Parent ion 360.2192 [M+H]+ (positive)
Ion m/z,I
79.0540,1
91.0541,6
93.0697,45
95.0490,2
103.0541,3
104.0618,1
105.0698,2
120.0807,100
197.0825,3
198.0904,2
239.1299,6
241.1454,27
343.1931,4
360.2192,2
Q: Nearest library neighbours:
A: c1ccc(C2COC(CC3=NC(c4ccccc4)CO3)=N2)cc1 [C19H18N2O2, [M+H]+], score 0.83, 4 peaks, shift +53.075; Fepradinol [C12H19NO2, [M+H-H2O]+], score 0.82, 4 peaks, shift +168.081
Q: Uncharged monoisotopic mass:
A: 359.2110
Q: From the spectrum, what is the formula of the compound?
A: C22H25N5
Q: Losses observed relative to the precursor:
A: H3N (ammonia) to 343.1931
Q: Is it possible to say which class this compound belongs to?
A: Organoheterocyclic compounds > Quinolines and derivatives > Imidazoquinolines
Q: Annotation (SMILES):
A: CCCCc1nc2c(N)nc3ccccc3c2n1Cc1ccc(CN)cc1
Q: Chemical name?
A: TLR7/8 agonist 1
Q: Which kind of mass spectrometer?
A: Orbitrap ID-X
Q: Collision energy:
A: NCE 45
